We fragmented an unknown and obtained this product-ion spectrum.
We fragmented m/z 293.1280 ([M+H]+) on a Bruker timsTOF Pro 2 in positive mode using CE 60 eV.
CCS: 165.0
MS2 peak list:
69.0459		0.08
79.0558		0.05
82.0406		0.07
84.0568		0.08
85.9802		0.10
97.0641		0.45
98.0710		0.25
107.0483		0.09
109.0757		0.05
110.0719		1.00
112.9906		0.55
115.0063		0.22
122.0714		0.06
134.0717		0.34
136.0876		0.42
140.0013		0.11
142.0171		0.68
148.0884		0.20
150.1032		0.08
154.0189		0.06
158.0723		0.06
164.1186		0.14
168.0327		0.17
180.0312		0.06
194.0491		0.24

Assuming [M+H]+, subtracting the adduct gives 293.1280 - 1.0073 = 292.1207 Da for the neutral.
Tolerance 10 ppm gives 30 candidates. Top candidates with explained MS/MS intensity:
C8H14F2N8O2 -0.2 ppm, 94%
C13H17ClN6 +1.4 ppm, 99%
C9H18FN6O2P -1.9 ppm, 94%
Result: C13H17ClN6 explains the most MS/MS signal at +1.4 ppm, RDBE 8.
MS2 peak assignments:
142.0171 C5H5ClN3+, loss of C8H13N3
136.0876 C7H10N3+, loss of C6H8ClN3
134.0717 C7H8N3+, loss of C6H10ClN3
112.9906 C4H2ClN2+, loss of C9H16N4
110.0719 C5H8N3+, loss of C8H10ClN3
98.0710 C4H8N3+, loss of C9H10ClN3
97.0641 C4H7N3+, loss of C9H11ClN3
Substructure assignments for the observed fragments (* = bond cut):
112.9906 *c1ncc(Cl)cn1
110.0719 *C(*)Cc1nncn1C
98.0710 *Cc1nncn1C
97.0641 *Cc1nncn1C
Spectrum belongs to 5-chloro-2-{4-[(4-methyl-4H-1,2,4-triazol-3-yl)methyl]piperidin-1-yl}pyrimidine (C13H17ClN6); structure given as Cn1cnnc1CC1CCN(c2ncc(Cl)cn2)CC1.
